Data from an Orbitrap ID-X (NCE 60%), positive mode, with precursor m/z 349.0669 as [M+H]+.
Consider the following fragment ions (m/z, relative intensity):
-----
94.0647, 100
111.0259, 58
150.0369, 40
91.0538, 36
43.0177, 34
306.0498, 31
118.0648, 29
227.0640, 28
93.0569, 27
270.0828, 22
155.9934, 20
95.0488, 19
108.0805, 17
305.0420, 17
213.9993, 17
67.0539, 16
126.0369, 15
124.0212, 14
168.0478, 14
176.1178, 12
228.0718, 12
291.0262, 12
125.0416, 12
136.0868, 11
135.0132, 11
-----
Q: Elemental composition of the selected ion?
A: C16H17N2O3S2+
Q: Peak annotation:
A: 306.0498 C14H14N2O2S2+, 227.0640 C13H11N2S+, 150.0369 C8H8NS+, 111.0259 C6H7S+, 94.0647 C6H8N+
Q: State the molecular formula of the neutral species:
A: C16H16N2O3S2
Q: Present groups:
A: sulfone, aniline nitrogen, benzene ring, furan, thiazole
Q: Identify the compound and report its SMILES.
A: c1sc(Nc2ccc(S(C)(=O)=O)cc2)nc1-c1cc(C)oc1C
